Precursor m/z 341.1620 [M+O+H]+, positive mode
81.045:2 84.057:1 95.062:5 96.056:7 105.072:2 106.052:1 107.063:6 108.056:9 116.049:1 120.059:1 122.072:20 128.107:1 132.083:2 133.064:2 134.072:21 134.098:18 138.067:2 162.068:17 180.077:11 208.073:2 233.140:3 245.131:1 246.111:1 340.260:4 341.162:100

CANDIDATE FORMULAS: C18H20N4O2 (+3.6 ppm), C10H21F5N4O2 (+4.1 ppm), C13H26FN2O4P (-5.0 ppm), C13H20F4N4O (+7.7 ppm); 32 CHNOPSFCl formulas within 10 ppm
FORMULA: C18H20N4O2
PRECURSOR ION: C18H21N4O3+
SMILES: O=C(C1CC(O)CN1c1ccncn1)N1CCc2ccccc2C1
INSTRUMENT: Bruker timsTOF Pro 2
COLLISION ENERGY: 20/40/60 eV combined
CCS: 179.9
